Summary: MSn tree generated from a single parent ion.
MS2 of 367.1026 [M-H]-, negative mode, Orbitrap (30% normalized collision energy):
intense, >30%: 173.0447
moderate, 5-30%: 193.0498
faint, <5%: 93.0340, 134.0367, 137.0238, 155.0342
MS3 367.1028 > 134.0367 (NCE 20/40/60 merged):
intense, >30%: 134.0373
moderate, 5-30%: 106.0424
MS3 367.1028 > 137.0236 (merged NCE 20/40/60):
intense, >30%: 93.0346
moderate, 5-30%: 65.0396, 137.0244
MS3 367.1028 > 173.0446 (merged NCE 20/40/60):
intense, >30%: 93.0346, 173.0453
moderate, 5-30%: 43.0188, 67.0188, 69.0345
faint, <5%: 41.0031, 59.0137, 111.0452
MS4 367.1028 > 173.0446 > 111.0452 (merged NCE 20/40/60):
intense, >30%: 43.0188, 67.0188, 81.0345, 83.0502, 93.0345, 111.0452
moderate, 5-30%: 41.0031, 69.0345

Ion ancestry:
C17H19O9- -(C9H13O7)-> C8H6O2-
C17H19O9- -(C10H14O6)-> C7H5O3-
C17H19O9- -(C10H10O4)-> C7H9O5- -(CH2O3)-> C6H7O2-
Which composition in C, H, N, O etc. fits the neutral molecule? C17H20O9. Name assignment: 4-Feruloylquinic acid. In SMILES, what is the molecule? C1(O)CC(O)(C(=O)O)CC(O)C1OC(=O)C=Cc1ccc(O)c(OC)c1. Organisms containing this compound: Coffea canephora, Coffea arabica.
